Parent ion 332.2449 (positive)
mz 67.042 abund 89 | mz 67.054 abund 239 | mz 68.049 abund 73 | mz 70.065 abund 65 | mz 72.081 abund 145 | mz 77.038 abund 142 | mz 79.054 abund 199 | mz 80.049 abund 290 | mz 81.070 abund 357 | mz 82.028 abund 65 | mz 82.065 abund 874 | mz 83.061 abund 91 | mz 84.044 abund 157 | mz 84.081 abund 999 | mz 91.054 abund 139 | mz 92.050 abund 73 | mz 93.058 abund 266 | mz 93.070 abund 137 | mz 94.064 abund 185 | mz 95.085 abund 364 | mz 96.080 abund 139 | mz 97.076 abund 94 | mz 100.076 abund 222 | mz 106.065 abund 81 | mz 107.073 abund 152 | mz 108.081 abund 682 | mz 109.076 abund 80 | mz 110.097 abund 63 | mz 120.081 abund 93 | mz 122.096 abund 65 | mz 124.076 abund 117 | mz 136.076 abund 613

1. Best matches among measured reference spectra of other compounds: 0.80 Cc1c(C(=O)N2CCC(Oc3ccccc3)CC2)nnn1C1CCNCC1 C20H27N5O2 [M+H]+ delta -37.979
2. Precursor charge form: [M+H]+
3. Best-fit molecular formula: C18H29N5O
4. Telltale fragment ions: 84.081 = tetrahydropyridinium (piperidine type)
5. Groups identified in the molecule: amide, secondary amine, piperidine
6. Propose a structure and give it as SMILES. Cc1c(C(=O)NCCC2CC3CCC2C3)nnn1C1CCNCC1
7. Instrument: Bruker timsTOF Pro 2
8. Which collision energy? 60 eV
9. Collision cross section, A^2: 201.1
